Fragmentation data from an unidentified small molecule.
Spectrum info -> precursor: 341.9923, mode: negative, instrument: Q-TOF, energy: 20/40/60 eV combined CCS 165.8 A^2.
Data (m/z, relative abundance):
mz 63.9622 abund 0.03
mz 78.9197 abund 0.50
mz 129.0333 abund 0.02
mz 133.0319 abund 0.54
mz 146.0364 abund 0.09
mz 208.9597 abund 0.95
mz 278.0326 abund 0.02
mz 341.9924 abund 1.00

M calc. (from [M-H]-): 341.9923 + 1.0073 = 342.9996 Da
Elemental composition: C12H14BrN3O2S, +1.7 ppm, RDBE 7.
Candidate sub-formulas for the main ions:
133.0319 C5H9O2S-, loss of C7H4BrN3
78.9197 Br-, loss of C12H13N3O2S; bromide
63.9622 O2S-, loss of C12H13BrN3
Putative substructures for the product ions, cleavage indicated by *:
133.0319 *S(=O)(=O)CCCC=C
With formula C12H14BrN3O2S, the structure that explains the spectrum is C=CCCCS(=O)(=O)Nc1ncc2[nH]ccc2c1Br.
